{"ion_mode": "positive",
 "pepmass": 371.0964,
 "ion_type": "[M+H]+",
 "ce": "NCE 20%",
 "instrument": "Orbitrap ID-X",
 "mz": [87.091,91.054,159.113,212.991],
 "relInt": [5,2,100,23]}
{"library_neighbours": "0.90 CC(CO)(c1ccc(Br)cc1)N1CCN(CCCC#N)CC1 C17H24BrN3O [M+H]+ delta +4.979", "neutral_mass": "370.0892", "formula": "C16H23BrN2O3", "fragments": "212.991 C9H10BrO+, 159.113 C7H15N2O2+, 87.091 C4H11N2+", "rdbe": "6", "smiles": "CC(O)C(=O)N1CCN(C(C)(CO)c2ccc(Br)cc2)CC1"}
